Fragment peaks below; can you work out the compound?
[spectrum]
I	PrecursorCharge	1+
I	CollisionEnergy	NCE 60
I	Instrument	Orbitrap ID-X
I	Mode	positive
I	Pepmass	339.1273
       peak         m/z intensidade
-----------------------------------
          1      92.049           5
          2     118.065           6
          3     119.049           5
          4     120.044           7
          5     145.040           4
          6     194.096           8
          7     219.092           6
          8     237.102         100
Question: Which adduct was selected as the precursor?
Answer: [M+H]+
Question: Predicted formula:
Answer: C18H18N4OS
Question: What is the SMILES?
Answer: CCNC(=S)Nn1c(-c2ccc(C)cc2)nc2ccccc2c1=O
